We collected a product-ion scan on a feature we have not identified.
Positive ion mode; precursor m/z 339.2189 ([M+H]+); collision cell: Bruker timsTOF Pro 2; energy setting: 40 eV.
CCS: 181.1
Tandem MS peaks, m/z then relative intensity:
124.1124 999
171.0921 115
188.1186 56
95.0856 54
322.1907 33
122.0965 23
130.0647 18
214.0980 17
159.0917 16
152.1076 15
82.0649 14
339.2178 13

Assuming [M+H]+, what neutral mass results? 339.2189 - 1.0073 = 338.2116 Da.
Formula: C20H26N4O, +2.8 ppm, RDBE 10 (one of 24 candidates at 10 ppm).
Fragments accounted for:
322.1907 C20H24N3O+, loss of ammonia (H3N)
188.1186 C11H14N3+, loss of C9H13NO
171.0921 C11H11N2+, loss of C9H16N2O
124.1124 C8H14N+, loss of C12H13N3O
95.0856 C7H11+, loss of C13H16N4O
Structural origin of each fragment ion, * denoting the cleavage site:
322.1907 *CCC1(C(=O)NCCc2ccnn2-c2ccccc2)CCCCC1*
188.1186 *NCCc1ccnn1-c1ccccc1
171.0921 *CCc1ccnn1-c1ccccc1
124.1124 *C12CCCCC1NCC2
Identified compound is rac-(3aR,7aS)-N-[2-(1-phenyl-1H-pyrazol-5-yl)ethyl]-octahydro-1H-indole-3a-carboxamide; C20H26N4O; O=C(NCCc1ccnn1-c1ccccc1)C12CCCCC1NCC2
